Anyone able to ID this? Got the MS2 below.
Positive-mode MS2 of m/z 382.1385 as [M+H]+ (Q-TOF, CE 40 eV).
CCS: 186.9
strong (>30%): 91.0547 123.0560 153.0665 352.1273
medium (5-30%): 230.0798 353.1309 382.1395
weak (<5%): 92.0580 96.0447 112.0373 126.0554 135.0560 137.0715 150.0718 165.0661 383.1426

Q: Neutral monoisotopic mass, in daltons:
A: 381.1300
Q: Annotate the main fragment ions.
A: 352.1273 C17H17F3N3O2+; 230.0798 C11H11F3NO+; 165.0661 C8H9N2O2+; 150.0718 C9H9FN+; 112.0373 C3H5F3N+; 91.0547 C7H7+
Q: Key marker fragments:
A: 91.0547 = benzyl/tropylium
Q: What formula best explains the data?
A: C18H18F3N3O3
Q: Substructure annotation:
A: amide; benzene ring; pyrimidine; trifluoromethyl
Q: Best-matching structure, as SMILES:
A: O=C(Cn1cnc2c(c1=O)COCC2)N(Cc1ccccc1)CC(F)(F)F
